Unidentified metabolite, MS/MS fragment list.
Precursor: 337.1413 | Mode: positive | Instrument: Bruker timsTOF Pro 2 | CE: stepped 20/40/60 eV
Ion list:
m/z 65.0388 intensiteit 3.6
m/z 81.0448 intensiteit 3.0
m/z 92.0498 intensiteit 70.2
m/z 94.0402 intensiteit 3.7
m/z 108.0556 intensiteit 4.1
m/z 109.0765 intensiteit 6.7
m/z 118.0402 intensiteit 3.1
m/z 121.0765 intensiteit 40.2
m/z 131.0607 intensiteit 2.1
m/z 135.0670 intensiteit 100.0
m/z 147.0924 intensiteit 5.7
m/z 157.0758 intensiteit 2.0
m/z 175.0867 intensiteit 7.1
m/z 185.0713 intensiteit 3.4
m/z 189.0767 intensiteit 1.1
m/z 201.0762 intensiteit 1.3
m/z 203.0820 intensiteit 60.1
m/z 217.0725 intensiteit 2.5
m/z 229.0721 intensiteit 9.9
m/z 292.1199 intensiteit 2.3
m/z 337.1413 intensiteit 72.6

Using [M+H]+, the arithmetic 337.1413 - 1.0073 gives 336.1340 Da for M.
How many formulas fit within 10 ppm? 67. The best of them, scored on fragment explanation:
C17H16N6O2 +1.6 ppm, 99%
C14H17FN6O3 -1.8 ppm, 99%
C12H17ClN10 +4.2 ppm, 99%
Equally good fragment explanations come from C17H16N6O2 and C12H17ClN10. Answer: C17H16N6O2, with +1.6 ppm error and RDBE 13.
Interpreting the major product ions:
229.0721 C11H9N4O2+, loss of C6H8N2
203.0820 C11H11N2O2+, loss of C6H6N4
175.0867 C10H11N2O+, loss of C7H6N4O
135.0670 C6H7N4+, loss of C11H10N2O2
121.0765 C7H9N2+, loss of C10H8N4O2
109.0765 C6H9N2+, loss of C11H8N4O2
92.0498 C6H6N+, loss of C11H11N5O2
Annotated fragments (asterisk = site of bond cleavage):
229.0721 *CC(CC(*)=O)C(=O)Nc1ccnc2ccnn12
203.0820 *C(=O)C1CC(=O)N(Cc2ccccn2)C1
175.0867 *C1CC(=O)N(Cc2ccccn2)C1
135.0670 *Nc1ccnc2ccnn12
Everything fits 5-oxo-N-{pyrazolo[1,5-a]pyrimidin-7-yl}-1-[(pyridin-2-yl)methyl]pyrrolidine-3-carboxamide, C17H16N6O2, SMILES C(=O)(Nc1ccnc2ccnn12)C1CC(=O)N(Cc2ccccn2)C1.
